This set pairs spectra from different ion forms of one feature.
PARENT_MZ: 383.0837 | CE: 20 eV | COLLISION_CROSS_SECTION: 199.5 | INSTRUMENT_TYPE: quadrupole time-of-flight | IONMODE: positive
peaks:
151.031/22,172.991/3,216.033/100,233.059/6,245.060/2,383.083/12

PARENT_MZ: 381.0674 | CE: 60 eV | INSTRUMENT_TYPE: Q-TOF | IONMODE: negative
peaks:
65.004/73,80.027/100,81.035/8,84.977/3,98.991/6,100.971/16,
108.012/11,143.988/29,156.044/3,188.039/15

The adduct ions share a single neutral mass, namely 382.0764 from 383.0837 as [M+H]+, 382.0747 from 381.0674 as [M-H]-.
FORMULA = C17H19ClN2O4S
FRAGMENTS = from the [M-H]- precursor, 188.039 C7H10NO3S-; 108.012 C2H6NO2S-; 98.991 C4H3OS-; 81.035 C5H5O-; 65.004 C4HO-
SMILES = O=C(NC1CC1c1cccc(Cl)c1)c1cc(S(=O)(=O)N(C)C)c(C)o1
NAME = N-[(1R,2S)-2-(3-chlorophenyl)cyclopropyl]-4-(dimethylsulfamoyl)-5-methylfuran-2-carboxamide
